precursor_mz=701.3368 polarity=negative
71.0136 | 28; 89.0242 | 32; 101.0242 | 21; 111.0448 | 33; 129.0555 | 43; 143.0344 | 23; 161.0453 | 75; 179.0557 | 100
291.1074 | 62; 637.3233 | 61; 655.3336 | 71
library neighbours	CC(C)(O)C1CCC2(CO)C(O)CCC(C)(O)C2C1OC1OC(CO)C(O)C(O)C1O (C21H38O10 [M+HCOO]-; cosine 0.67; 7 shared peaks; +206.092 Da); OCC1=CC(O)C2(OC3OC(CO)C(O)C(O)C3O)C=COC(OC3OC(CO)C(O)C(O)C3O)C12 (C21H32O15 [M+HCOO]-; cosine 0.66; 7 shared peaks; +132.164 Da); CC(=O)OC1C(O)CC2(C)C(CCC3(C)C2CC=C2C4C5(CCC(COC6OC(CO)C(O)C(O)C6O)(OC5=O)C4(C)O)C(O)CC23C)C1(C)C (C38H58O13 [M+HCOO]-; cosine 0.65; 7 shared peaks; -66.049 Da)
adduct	[M+HCOO]-
formula	C33H52O13
fragments	655.3336 C33H51O13-, 179.0557 C6H11O6-, 161.0453 C6H9O5-
smiles	CC(O)(C(=O)C1CC1(CO)COC1OC(CO)C(O)C(O)C1O)C1C(O)CC2C3CC=C4CC(O)CC(O)C4(C)C3C(O)CC21C
instrument	Orbitrap ID-X
collision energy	20% (normalized)
